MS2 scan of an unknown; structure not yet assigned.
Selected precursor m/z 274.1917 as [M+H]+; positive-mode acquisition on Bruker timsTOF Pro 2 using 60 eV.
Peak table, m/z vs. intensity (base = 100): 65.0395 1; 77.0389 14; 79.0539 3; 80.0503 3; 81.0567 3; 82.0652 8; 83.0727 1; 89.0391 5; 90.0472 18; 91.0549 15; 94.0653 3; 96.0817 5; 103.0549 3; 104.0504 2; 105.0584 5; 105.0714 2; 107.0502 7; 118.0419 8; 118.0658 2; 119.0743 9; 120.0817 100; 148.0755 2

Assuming [M+H]+, subtracting the adduct gives 274.1917 - 1.0073 = 273.1844 Da for the neutral.
10 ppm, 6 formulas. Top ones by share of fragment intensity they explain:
C16H23N3O +1.1 ppm, 99%
C13H24FN3O2 -3.0 ppm, 24%
C14H28NO2P -4.9 ppm, 24%
C9H20FN9 +6.8 ppm, 88%
No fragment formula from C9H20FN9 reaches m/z 107.0502, yet C16H23N3O explains it as C7H7O+.
Formula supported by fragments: C16H23N3O, +1.1 ppm, RDBE 7.
Here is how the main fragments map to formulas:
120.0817 C8H10N+, loss of C8H14N2O
119.0743 C8H9N+, loss of C8H15N2O
91.0549 C7H7+, loss of C9H17N3O; benzyl/tropylium
90.0472 C7H6+, loss of C9H18N3O
77.0389 C6H5+, loss of C10H19N3O; phenyl
Here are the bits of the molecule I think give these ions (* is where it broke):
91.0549 *Cc1ccc(*)cc1
90.0472 *Cc1ccc(*)cc1
77.0389 *c1ccc(*)cc1
Matched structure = rac-4-{[(3aR,6aR)-1-methyl-octahydropyrrolo[3,4-b]pyrrol-5-yl]methyl}-N-methylbenzamide, C16H23N3O, CNC(=O)c1ccc(CN2CC3CCN(C)C3C2)cc1
